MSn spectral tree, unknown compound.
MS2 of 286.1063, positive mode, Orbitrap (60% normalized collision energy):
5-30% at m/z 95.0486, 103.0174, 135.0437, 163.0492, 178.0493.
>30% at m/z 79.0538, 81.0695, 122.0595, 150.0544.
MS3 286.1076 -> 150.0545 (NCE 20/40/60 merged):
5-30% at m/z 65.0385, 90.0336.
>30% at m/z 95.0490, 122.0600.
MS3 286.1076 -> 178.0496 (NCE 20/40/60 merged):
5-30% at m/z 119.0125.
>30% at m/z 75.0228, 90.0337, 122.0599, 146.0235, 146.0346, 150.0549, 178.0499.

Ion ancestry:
C16H16NO4+ -(C8H8O2)-> C8H8NO2+
C16H16NO4+ -(C7H8O)-> C9H8NO3+
Question: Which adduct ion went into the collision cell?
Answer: [M+H-H2O]+
Question: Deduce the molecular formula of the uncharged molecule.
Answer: C16H17NO5
Question: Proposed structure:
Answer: O=C(O)C1CC=CCC1C(=O)Nc1ccc(C(=O)OC)cc1
Question: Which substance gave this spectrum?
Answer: 6-{[4-(methoxycarbonyl)anilino]carbonyl}-3-cyclohexene-1-carboxylic acid
